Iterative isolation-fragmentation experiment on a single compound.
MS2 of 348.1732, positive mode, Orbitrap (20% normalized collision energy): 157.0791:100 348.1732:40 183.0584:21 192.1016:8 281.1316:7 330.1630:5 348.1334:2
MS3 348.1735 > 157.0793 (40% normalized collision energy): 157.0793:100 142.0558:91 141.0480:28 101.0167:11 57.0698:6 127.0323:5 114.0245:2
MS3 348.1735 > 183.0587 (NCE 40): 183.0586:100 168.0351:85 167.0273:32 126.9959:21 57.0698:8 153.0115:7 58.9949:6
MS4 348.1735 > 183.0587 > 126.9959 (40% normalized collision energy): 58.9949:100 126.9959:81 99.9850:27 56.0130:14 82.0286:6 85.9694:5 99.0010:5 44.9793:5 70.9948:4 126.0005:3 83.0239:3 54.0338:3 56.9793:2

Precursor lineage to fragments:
C18H26N3O2S+ -(C11H13NO2)-> C7H13N2S+
C18H26N3O2S+ -(C10H15NO)-> C8H11N2OS+ -(C4H8)-> C4H3N2OS+
ADDUCT: [M+H]+
FORMULA: C18H25N3O2S
SMILES: CC(C)(C)c1csc(NC(=O)CC2(n3cccc3)CCOCC2)n1
